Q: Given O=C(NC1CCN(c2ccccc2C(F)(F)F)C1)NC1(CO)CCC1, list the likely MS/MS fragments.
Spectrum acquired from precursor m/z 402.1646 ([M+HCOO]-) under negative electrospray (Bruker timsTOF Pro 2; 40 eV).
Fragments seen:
(126.0560 1.00) / (98.0245 0.52) / (160.0381 0.42) / (356.1588 0.24) / (310.1188 0.15) / (100.0763 0.13) / (112.0756 0.04) / (174.0532 0.04)
Ion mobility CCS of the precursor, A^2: 191.0
